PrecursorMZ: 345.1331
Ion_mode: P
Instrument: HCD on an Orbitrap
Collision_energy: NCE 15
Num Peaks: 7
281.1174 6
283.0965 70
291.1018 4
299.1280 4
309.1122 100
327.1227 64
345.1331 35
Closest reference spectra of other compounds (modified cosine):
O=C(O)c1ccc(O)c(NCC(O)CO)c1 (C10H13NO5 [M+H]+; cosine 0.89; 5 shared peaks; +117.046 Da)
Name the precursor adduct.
[M+H]+
Formula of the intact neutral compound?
C19H20O6
Assign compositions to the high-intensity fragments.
327.1227 C19H19O5+; 309.1122 C19H17O4+; 299.1280 C18H19O4+; 291.1018 C19H15O3+; 283.0965 C17H15O4+; 281.1174 C18H17O3+
Compound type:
Tetralins
SMILES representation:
O=C1CC(C)CC2=C1C1C(=O)c3cccc(O)c3C(O)C1(O)C(O)C2
Compound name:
Elmycin A
